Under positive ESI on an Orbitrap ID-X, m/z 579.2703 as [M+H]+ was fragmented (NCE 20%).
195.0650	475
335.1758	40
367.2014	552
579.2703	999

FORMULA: C32H38N2O8
CLASS: Yohimbine alkaloids
NP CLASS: Alkaloids > Tryptophan alkaloids > Yohimbine-like alkaloids
NAME: Deserpidine
SMILES: COC(=O)C1C2CC3c4[nH]c5ccccc5c4CCN3CC2CC(OC(=O)c2cc(OC)c(OC)c(OC)c2)C1OC
MAIN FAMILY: Apocynaceae
